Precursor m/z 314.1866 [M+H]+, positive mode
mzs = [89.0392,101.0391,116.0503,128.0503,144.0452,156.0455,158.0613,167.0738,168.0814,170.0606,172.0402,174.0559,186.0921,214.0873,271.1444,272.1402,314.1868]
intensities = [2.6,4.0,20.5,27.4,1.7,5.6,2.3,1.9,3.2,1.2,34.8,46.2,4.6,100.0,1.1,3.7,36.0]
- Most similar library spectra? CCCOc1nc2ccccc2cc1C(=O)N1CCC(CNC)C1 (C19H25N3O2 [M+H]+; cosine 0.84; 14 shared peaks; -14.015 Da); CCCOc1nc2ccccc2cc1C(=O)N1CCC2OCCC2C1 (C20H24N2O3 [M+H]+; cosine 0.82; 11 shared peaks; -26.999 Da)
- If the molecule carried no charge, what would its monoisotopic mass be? 313.1790
- Formula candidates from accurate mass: C18H23N3O2 (+0.9 ppm), C11H23N9S (-1.2 ppm), C13H29FNO4P (-8.0 ppm); 26 CHNOPSFCl formulas within 10 ppm
- Formula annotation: C18H23N3O2
- Write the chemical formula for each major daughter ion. 272.1402 C15H18N3O2+; 214.0873 C13H12NO2+; 186.0921 C12H12NO+; 174.0559 C10H8NO2+; 172.0402 C10H6NO2+; 156.0455 C10H6NO+; 128.0503 C9H6N+; 116.0503 C8H6N+
- What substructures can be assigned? amide; secondary amine; benzene ring; pyridine
- 2D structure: CCCOc1nc2ccccc2cc1C(=O)N1CCCNCC1
- Which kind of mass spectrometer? Bruker timsTOF Pro 2
- Collision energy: stepped 20/40/60 eV
- CCS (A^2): 177.3
